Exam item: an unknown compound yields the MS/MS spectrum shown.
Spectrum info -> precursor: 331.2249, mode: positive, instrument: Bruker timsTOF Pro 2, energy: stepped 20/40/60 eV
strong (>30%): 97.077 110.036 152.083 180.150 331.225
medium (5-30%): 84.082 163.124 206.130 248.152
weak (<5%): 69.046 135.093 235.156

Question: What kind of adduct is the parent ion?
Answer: [M+H]+
Question: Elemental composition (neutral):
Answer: C17H26N6O
Question: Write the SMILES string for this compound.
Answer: CCn1ccnc1C1CCCCN1C(=O)c1cnn(C(C)C)c1N
